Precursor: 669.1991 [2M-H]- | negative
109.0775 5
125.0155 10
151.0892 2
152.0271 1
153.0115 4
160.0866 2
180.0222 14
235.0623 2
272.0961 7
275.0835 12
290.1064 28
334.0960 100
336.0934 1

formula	C16H18ClN3O3
smiles	CCc1cc(C(=O)N(CC(=O)O)Cc2ccc(Cl)cc2)n(C)n1
instrument	Bruker timsTOF Pro 2
collision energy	40 eV
ccs	257.7
